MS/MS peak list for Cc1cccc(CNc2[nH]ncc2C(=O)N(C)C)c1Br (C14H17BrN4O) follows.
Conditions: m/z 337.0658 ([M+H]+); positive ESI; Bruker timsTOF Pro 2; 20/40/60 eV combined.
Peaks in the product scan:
strong (>30%): 122.0356 [C5H4N3O+] 182.9811 [C8H8Br+] 292.0083 [C12H11BrN3O+] 337.0665 [C14H18BrN4O+]
medium (5-30%): 78.0473 95.0249 [C4H3N2O+] 103.0550 [C8H7+] 104.0626 [C8H8+] 167.0936 [C7H11N4O+] 212.0830 [C12H10N3O+]
weak (<5%): 184.0874 [C11H10N3+]
Ion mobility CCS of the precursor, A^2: 169.0
